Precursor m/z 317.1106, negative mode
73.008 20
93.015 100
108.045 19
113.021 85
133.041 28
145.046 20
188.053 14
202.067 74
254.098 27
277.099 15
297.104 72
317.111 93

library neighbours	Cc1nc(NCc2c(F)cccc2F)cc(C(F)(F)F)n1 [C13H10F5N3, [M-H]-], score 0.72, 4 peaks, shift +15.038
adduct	[M-H]-
candidate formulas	C17H16F2N2O2 (-0.3 ppm), C8H18F3N6O2P (-0.7 ppm), C10H23ClN2O7 (-4.7 ppm), C12H19FN4O3S (+5.3 ppm); 58 CHNOPSFCl formulas within 10 ppm
formula	C17H16F2N2O2
fragments	297.104 C17H14FN2O2-, 113.021 C6H3F2-, 93.015 C6H2F-
smiles	Cn1ccc(C(=O)NC(c2cc(F)ccc2F)C2CC2)cc1=O
name	N-[cyclopropyl(2,5-difluorophenyl)methyl]-1-methyl-2-oxo-1,2-dihydropyridine-4-carboxamide
instrument	Bruker timsTOF Pro 2
collision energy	20/40/60 eV combined
ccs	177.3
